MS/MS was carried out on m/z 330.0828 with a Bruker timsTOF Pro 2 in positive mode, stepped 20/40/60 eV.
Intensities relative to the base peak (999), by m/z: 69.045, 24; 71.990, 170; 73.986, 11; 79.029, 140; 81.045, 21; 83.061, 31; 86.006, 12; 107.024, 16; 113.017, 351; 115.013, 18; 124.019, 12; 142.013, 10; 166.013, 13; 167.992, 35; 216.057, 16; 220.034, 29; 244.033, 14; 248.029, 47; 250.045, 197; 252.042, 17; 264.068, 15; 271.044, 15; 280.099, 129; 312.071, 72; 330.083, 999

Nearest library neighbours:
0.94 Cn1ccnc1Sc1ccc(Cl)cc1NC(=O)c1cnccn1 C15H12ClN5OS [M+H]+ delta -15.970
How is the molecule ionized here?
[M+H]+
What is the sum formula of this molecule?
C15H12FN5OS
Loss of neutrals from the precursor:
H2O (water) to 312.071
Canonical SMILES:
Cn1ccnc1Sc1ccc(F)cc1NC(=O)c1cnccn1
Which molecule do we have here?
N-{5-fluoro-2-[(1-methyl-1H-imidazol-2-yl)sulfanyl]phenyl}pyrazine-2-carboxamide
